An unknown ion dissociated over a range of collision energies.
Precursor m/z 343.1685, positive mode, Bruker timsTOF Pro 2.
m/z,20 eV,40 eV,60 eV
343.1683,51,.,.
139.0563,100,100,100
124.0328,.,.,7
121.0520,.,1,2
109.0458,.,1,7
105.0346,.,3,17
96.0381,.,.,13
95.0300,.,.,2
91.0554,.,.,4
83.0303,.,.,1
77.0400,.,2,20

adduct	[M+H]+
formula	C17H19FN6O
smiles	COc1ccc(CN2CCN(c3ccc4nncn4n3)CC2)cc1F
